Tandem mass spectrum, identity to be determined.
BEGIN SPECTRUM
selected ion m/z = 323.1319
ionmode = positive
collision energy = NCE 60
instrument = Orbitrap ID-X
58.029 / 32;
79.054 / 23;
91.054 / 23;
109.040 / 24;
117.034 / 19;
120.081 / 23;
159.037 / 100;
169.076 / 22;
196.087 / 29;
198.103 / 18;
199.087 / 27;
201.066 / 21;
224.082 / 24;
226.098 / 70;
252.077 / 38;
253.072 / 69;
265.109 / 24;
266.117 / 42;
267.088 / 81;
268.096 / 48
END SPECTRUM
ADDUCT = [M+H]+
FRAGMENTS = 268.096 C14H12N4O2+, 267.088 C14H11N4O2+, 253.072 C13H9N4O2+, 226.098 C13H12N3O+, 159.037 C6H5F2N2O+
FORMULA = C15H16F2N4O2
RDBE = 9
SMILES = CNC(=O)c1ccc(C)c(NC(=O)c2cn(C)nc2C(F)F)c1
